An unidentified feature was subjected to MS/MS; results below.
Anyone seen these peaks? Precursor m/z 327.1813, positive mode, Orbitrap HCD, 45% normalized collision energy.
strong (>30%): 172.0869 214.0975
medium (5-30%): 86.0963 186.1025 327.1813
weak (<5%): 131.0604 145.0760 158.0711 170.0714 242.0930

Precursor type [M+H]+; M(neutral) = 327.1813 - 1.0073 = 326.1740 Da.
17 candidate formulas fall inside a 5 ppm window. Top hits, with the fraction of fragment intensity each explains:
C18H22N4O2 -0.8 ppm, 100%
C9H24FN8O2P -1.1 ppm, 95%
C10H24ClFN8O -1.7 ppm, 71%
C13H23ClN8 +1.8 ppm, 72%
C11H19FN10O +4.0 ppm, 97%
Peak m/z 242.0930 is consistent with C13H12N3O2+, a subformula of C18H22N4O2 but not of C11H19FN10O.
Looks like C18H22N4O2 is the answer: fragments fit, -0.8 ppm, RDBE 10.
Interpretation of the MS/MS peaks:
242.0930 C13H12N3O2+, loss of piperidine (C5H11N)
214.0975 C12H12N3O+, loss of C6H11NO
186.1025 C11H12N3+, loss of C7H11NO2
172.0869 C10H10N3+, loss of C8H13NO2
86.0963 C5H12N+, loss of C13H11N3O2
What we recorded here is 2-[2-(piperidine-1-carbonyl)morpholin-4-yl]quinoxaline, with formula C18H22N4O2 and SMILES O=C(C1CN(c2cnc3ccccc3n2)CCO1)N1CCCCC1.
